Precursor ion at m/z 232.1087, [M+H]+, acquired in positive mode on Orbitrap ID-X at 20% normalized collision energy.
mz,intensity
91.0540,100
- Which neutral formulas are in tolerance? C7H16F3N3S (-1.2 ppm), C9H14FN3O3 (-2.1 ppm), C12H13N3O2 (+2.8 ppm), C10H18NO3P (-4.4 ppm)
- Based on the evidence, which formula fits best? C12H13N3O2
- Major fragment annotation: 91.0540 C7H7+
- Which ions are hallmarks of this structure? 91.0540 = benzyl/tropylium
- Double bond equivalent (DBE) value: 8
- Which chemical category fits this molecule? Benzenoids > Benzene and substituted derivatives
- Functional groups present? amide, benzene ring
- Write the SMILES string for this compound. Cc1cc(C(=O)NNCc2ccccc2)no1
- Can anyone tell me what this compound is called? isocarboxazid
